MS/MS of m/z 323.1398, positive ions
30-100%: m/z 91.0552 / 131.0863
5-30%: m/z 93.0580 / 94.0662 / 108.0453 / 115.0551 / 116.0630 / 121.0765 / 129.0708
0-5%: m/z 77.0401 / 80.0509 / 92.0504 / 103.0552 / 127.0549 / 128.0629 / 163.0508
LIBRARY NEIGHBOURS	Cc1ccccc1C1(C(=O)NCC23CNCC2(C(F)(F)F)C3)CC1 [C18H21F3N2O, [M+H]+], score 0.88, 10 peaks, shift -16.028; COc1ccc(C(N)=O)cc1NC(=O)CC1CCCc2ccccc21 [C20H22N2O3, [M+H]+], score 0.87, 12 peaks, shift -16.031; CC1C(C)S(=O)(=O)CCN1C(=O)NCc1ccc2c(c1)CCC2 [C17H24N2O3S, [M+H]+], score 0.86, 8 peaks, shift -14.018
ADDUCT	[M+H]+
NEUTRAL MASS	322.1317
CANDIDATE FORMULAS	C11H20ClFN6O2 (+1.5 ppm), C19H18N2O3 (+2.4 ppm), C13H20F2N2O5 (-4.7 ppm); 47 CHNOPSFCl formulas within 10 ppm
FORMULA	C19H18N2O3
GROUPS	amide, benzene ring
SMILES	Cn1c(=O)oc2cc(NC(=O)C3CCCc4ccccc43)ccc21
INSTRUMENT	Bruker timsTOF Pro 2
COLLISION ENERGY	60 eV
CCS	180.7
